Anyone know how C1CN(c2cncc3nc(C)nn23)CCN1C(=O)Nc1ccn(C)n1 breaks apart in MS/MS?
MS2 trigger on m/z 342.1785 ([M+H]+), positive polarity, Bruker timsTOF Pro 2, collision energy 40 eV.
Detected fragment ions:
# MZ Abundance annotation
96.0556 10.6 C4H6N3+
107.0603 2.8
122.0709 2.7
123.0679 21.8 C5H7N4+
124.0508 100.0 C5H6N3O+
136.0875 2.6
176.0933 15.8 C8H10N5+
190.1095 3.5 C9H12N5+
202.1088 3.3 C10H12N5+
203.1045 5.0 C9H11N6+
219.1354 31.8 C10H15N6+
245.1144 2.5 C11H13N6O+
